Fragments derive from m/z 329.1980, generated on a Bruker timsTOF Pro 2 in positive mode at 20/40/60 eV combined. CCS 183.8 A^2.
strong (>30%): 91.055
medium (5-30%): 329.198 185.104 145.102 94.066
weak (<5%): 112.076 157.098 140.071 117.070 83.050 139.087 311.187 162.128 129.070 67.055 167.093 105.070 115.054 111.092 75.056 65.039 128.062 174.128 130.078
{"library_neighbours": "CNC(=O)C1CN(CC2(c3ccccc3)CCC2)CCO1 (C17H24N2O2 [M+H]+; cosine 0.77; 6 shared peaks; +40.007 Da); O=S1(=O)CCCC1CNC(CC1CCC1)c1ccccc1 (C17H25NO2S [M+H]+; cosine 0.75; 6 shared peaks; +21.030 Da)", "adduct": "[M+H]+", "formula": "C18H24N4O2", "groups": "amide, alcohol, benzene ring", "smiles": "CC(O)Cc1cn(CC(=O)NC(Cc2ccccc2)C2CC2)nn1"}
